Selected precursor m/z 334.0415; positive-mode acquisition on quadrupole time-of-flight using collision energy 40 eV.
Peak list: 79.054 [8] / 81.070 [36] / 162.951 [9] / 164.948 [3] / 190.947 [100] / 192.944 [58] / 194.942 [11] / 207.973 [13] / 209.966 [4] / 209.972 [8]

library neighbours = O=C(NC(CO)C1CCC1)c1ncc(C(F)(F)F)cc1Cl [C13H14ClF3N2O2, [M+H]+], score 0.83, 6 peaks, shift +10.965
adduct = [M+H]+
candidate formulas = C14H14Cl2FNO3 (+2.2 ppm), C11H10F3N5S2 (+3.8 ppm), C14H17Cl2NO2S (-4.4 ppm), C10H12ClF4N3OS (+5.0 ppm); 91 CHNOPSFCl formulas within 10 ppm
formula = C14H14Cl2FNO3
groups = carboxylic acid, amide, benzene ring, aryl fluoride, aryl chloride
smiles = O=C(NC1CCC(C(=O)O)CC1)c1cc(F)c(Cl)cc1Cl
